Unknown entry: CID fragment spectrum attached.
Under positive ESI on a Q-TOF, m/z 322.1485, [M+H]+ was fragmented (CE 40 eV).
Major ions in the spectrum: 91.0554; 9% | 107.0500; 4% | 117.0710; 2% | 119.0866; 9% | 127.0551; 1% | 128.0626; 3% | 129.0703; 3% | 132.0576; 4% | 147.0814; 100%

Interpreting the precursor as [M+H]+ gives M = 322.1485 - 1.0073, i.e. 321.1412 Da.
Mass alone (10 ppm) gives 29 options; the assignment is C17H23NO3S, error +4.2 ppm, RDBE 7.
Annotated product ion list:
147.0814 C10H11O+, loss of C7H13NO2S
132.0576 C9H8O+, loss of C8H16NO2S
128.0626 C10H8+, loss of C7H16NO3S
119.0866 C9H11+, loss of C8H13NO3S
107.0500 C7H7O+, loss of C10H17NO2S; hydroxybenzyl
91.0554 C7H7+, loss of C10H17NO3S; benzyl/tropylium
Structural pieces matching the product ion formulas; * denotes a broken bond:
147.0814 *CCc1ccc2c(c1)CCO2
132.0576 *Cc1ccc2c(c1)CCO2
Verdict: C(Cc1ccc2c(c1)CCO2)N(C1CC1)C1CCS(=O)(=O)C1 (formula C17H23NO3S).
